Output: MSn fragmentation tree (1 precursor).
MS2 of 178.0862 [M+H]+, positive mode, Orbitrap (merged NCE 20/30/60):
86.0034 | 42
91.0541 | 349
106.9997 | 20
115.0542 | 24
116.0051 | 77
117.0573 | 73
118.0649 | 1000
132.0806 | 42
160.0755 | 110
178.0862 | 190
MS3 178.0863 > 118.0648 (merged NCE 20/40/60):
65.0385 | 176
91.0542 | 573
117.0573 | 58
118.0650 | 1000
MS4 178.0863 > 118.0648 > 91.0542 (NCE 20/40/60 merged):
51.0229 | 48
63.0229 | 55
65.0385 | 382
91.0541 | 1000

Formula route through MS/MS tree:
C10H12NO2+ -(C2H4O2)-> C8H8N+ -(CHN)-> C7H7+
Q: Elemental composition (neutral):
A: C10H11NO2
Q: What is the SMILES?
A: c1cccc2c1C(CC(=O)O)CN2
